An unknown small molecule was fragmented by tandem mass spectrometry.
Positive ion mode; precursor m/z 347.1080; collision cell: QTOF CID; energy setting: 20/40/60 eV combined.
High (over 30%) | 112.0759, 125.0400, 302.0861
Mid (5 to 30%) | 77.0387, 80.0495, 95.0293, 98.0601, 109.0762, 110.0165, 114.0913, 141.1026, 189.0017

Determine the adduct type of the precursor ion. [M+H]+
Molecular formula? C14H19FN2O5S
Q: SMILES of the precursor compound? COCC1(C(N)=O)CCCN1S(=O)(=O)c1ccc(F)c(OC)c1
